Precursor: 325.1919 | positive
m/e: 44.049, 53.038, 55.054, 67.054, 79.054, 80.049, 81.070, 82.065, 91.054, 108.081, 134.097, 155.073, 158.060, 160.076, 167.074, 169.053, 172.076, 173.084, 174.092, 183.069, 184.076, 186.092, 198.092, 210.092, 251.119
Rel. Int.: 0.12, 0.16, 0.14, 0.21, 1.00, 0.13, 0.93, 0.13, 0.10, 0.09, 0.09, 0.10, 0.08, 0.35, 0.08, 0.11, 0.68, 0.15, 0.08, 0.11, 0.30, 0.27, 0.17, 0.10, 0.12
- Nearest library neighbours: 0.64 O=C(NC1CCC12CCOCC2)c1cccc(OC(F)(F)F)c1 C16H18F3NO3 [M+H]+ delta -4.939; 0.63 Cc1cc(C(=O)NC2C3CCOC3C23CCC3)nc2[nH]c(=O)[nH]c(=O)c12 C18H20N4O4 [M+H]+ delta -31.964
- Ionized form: [M+H]+
- What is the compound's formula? C20H24N2O2
- Natural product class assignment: Alkaloids > Tryptophan alkaloids
- Structural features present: alcohol, methoxy, tertiary amine, benzene ring, pyridine, piperidine
- Please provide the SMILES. C=CC1CN2CCC1CC2C(O)c1ccnc2ccc(OC)cc12
- Name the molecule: 6'-Methoxycinchonan-9-ol
- Associated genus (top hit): Cinchona
- MS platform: Orbitrap ID-X
- CE: 60% (normalized)
